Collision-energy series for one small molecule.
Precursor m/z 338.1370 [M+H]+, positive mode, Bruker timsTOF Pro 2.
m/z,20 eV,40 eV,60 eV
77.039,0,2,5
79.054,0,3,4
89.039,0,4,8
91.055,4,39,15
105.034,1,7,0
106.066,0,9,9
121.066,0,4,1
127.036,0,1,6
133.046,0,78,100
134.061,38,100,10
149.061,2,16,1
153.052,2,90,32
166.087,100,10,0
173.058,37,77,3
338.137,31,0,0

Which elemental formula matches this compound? C18H18F3NO2. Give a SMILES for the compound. COCc1cccc(C(=O)NC(C)c2ccc(C(F)(F)F)cc2)c1.
